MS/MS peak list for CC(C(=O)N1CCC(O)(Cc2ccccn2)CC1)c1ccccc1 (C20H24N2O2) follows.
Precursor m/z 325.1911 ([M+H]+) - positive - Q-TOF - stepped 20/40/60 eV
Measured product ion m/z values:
m/z | Abund | assignment
:--- | :--- | :---
105.070 | 596 | C8H9+
130.065 | 177 | C9H8N+
131.073 | 181 | C9H9N+
146.097 | 662 | C10H12N+
158.097 | 999 | C11H12N+
175.123 | 319 | C11H15N2+
307.181 | 821 | C20H23N2O+
CCS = 174.0
